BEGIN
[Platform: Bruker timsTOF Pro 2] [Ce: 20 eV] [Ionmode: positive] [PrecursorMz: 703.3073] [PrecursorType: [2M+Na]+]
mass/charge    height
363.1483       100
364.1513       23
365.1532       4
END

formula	C20H21FN2O2
